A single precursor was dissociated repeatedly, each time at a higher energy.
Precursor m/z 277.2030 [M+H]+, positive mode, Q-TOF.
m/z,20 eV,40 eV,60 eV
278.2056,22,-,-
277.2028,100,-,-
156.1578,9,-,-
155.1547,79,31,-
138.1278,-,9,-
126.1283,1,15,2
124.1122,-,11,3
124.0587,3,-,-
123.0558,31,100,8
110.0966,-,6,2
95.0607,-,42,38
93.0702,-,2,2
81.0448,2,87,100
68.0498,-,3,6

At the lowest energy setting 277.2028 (C15H25N4O+) is the base peak; at the highest, 81.0448 (C4H5N2+) is.
- Which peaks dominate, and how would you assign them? 155.1547 C9H19N2+, 126.1283 C8H16N+, 124.1122 C8H14N+, 123.0558 C6H7N2O+, 95.0607 C5H7N2+, 81.0448 C4H5N2+
- Assigned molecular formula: C15H24N4O
- Which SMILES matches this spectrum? C(CC(=O)N1CCC2(CCCN(C)C2)C1)c1c[nH]cn1
- What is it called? 3-(1H-imidazol-4-yl)-1-{7-methyl-2,7-diazaspiro[4.5]decan-2-yl}propan-1-one
